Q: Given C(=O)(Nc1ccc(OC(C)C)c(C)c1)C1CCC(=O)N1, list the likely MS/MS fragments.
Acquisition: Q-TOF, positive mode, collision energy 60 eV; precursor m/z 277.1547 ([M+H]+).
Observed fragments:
109.0526 100
84.0449 53 C4H6NO+
124.0759 33 C7H10NO+
77.0389 31 C6H5+
107.0494 30 C7H7O+
79.0546 20 C6H7+
80.0491 6
122.0599 5 C7H8NO+
106.0658 5 C7H8N+
94.0666 3 C6H8N+
123.0681 3 C7H9NO+
81.0579 2
